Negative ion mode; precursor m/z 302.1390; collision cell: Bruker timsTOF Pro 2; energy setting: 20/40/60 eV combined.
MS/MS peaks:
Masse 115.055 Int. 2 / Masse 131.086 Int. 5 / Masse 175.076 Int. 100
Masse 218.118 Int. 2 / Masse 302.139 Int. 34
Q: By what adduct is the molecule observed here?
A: [M-H]-
Q: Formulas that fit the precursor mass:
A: C15H23F2NOS (-1.9 ppm), C17H21NO4 (-2.6 ppm), C15H20F3NO2 (+5.5 ppm), C9H22FN3O7 (+6.9 ppm); 23 CHNOPSFCl formulas within 10 ppm
Q: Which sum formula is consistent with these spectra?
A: C17H21NO4
Q: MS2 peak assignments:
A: 131.086 C10H11-
Q: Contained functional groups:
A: carboxylic acid, amide, benzene ring, morpholine
Q: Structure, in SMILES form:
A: Cc1ccccc1C1CC1C(=O)N1CCOC(CC(=O)O)C1
